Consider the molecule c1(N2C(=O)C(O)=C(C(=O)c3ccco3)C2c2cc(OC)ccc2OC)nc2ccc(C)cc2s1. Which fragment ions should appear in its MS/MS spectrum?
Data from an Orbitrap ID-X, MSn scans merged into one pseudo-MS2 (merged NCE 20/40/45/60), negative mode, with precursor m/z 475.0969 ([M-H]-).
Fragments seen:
41.003:22 C2HO-; 49.008:28 C4H-; 65.003:18 C4HO-; 66.011:8 C4H2O-; 67.019:78 C4H3O-; 91.019:69 C6H3O-; 102.048:9 C8H6-; 103.055:27 C8H7-; 135.009:61 C7H3O3-; 136.023:6 C7H6NS-; 147.045:49 C9H7O2-; 163.033:53 C8H7N2S-; 182.037:5; 199.040:7 C12H7O3-; 227.035:10 C13H7O4-; 241.051:7 C14H9O4-; 242.058:100 C14H10O4-; 257.039:6 C13H9N2O2S-; 257.082:13 C15H13O4-; 475.098:30 C25H19N2O6S-
